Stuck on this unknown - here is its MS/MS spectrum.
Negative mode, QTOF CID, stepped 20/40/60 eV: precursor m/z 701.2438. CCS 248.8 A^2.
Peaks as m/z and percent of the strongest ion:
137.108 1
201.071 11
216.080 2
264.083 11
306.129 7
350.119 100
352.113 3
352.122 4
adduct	[2M-H]-
formula	C16H21N3O4S
rdbe	8
smiles	n1c(C)c(S(=O)(=O)Nc2cccc(C(=O)O)c2C)c(C)n1C(C)C
